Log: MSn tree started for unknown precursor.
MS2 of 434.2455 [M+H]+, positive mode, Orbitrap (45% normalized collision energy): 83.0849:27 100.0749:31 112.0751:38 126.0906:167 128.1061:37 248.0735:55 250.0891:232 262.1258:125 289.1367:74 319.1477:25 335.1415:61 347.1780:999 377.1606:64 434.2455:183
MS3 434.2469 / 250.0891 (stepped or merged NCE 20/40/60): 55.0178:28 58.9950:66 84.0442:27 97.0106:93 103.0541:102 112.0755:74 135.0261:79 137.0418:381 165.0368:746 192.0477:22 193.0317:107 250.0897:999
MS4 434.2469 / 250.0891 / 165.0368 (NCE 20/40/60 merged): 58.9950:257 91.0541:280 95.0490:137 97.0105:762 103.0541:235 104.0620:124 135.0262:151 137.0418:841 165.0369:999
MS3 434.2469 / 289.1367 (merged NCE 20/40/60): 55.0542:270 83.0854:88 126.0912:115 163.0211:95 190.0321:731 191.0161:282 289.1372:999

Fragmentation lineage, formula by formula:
C23H36N3O3S+, minus C10H20N2O gives C13H16NO2S+, minus C4H7NO gives C9H9OS+
C23H36N3O3S+, minus C7H15NO2 gives C16H21N2OS+
FORMULA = C23H35N3O3S
SMILES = O=C(NCCCN1CCOCC1)C1CCc2sc(C(=O)N3CCCCCC3)cc2C1
NAME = 2-(AZEPANE-1-CARBONYL)-N-[3-(MORPHOLIN-4-YL)PROPYL]-4,5,6,7-TETRAHYDRO-1-BENZOTHIOPHENE-5-CARBOXAMIDE
